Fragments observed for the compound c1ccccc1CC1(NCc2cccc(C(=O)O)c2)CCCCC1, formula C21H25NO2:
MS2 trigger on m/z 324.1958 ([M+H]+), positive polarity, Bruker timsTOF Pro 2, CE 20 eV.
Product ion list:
81.0694 : 3; 91.0545 : 33; 95.0857 : 8; 105.0701 : 16; 117.0705 : 3; 135.0446 : 78; 152.0709 : 100; 173.1331 : 41; 324.1954 : 7
